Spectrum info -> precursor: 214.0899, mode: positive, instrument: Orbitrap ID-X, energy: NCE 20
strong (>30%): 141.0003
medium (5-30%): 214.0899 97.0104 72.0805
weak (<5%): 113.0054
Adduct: [M+H]+
Formula: C10H15NO2S
Smiles: CCN(CC)Cc1ccc(C(=O)O)s1
